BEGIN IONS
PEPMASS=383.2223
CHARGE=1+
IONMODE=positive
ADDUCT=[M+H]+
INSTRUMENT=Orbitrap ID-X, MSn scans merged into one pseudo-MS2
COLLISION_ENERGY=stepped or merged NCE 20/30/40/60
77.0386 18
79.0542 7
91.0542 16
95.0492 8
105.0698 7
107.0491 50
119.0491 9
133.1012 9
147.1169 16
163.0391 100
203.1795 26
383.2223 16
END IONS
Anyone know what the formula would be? C24H30O4
Name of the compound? Gummosin
Molecular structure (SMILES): c12ccc(OCC3C(=C)CCC4C(C)(C)C(O)CCC34C)cc1oc(=O)cc2
